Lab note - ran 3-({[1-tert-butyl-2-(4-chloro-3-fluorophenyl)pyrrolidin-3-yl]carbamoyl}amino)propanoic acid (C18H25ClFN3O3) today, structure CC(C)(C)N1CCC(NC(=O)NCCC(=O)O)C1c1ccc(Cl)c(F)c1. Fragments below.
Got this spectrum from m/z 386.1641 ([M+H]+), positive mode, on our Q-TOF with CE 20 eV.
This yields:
```
[215.0749,1.000]
[330.1020,0.936]
[386.1645,0.911]
[241.0543,0.086]
[198.0483,0.055]
[186.0484,0.045]
[271.1372,0.026]
```
Collision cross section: 191.0
